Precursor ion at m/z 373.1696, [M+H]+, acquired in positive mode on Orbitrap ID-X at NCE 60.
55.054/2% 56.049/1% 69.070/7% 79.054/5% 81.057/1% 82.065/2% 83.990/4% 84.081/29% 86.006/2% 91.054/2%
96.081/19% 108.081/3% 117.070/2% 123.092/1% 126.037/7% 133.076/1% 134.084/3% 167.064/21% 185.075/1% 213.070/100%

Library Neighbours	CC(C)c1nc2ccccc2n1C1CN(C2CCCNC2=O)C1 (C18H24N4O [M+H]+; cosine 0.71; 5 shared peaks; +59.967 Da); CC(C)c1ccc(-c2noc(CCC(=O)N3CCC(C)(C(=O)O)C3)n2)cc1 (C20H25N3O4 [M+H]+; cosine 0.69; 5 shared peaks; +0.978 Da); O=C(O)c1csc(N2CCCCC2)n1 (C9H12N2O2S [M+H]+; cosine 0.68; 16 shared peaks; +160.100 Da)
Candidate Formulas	C27H20N2 (-0.9 ppm), C19H24N4O2S (+0.9 ppm), C11H20N10O5 (+1.4 ppm); 38 CHNOPSFCl formulas within 5 ppm
Formula	C19H24N4O2S
Precursor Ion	C19H25N4O2S+
Fragments	167.064 C8H11N2S+, 134.084 C8H10N2+, 84.081 C5H10N+, 83.990 C3H2NS+, 79.054 C6H7+, 69.070 C5H9+
Smiles	c1ccccc1C(C)C(NC(=O)c1csc(N2CCCCC2)n1)C(N)=O
